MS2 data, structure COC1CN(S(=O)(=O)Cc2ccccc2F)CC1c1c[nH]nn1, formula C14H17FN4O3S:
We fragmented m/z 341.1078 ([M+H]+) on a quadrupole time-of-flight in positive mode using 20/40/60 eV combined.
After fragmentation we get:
80.0496|8 83.0292|9 108.0683|9 109.0453|100 112.0761|4 167.0936|10 215.0604|12 277.1464|20
